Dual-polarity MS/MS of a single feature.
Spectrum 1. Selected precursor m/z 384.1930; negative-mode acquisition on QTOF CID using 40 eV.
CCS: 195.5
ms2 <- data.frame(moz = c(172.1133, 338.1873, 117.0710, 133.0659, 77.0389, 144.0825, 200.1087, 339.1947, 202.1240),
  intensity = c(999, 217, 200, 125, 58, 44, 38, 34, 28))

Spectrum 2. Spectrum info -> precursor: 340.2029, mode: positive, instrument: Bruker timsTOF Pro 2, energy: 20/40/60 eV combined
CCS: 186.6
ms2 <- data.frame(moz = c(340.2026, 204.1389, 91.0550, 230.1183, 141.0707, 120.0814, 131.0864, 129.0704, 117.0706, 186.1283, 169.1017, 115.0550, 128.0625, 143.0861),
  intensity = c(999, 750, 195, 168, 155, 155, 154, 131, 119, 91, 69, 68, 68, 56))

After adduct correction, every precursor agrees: 339.1948 from 384.1930 as [M+HCOO]-, 339.1956 from 340.2029 as [M+H]+.
Give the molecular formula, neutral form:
C20H25N3O2
Which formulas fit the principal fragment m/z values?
from the [M+HCOO]- precursor, 338.1873 C20H24N3O2-, 172.1133 C12H14N-, 133.0659 C9H9O-, 117.0710 C9H9-, 77.0389 C6H5-
Elucidated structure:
C1(C#N)(CNC(=O)N2CC(c3ccccc3)C3COCCC32)CCC1
